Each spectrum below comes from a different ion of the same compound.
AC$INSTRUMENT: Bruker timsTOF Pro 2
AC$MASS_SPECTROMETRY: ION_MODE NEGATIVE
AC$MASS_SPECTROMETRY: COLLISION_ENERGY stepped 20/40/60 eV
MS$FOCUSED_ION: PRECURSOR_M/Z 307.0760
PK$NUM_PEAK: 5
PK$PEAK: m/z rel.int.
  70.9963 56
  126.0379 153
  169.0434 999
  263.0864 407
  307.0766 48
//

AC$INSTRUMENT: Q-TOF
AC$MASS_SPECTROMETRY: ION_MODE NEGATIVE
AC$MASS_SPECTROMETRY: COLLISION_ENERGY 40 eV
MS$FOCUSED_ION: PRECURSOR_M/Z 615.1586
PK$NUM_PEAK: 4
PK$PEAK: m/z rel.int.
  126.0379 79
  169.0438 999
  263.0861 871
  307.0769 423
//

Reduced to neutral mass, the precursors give 308.0833 from 307.0760 as [M-H]-; 308.0829 from 615.1586 as [2M-H]-.
Formula	C14H16N2O4S
Fragments	from the [M-H]- precursor, 263.0864 C13H15N2O2S-; 169.0434 C7H9N2OS-; 126.0379 C6H8NS-
Smiles	CCc1nc(C)c(C(=O)NCc2cc(C)c(C(=O)O)o2)s1
